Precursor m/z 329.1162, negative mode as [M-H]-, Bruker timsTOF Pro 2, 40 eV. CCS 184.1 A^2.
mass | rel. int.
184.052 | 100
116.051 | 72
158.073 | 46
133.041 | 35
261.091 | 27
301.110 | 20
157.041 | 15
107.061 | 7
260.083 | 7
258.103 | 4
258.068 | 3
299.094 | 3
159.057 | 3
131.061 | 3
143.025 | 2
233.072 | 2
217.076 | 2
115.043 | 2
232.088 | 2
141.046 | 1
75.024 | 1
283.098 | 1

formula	C18H14N6O
smiles	O=C(Nc1cccc(-n2ccnc2)c1)c1cccc(-n2ccnn2)c1
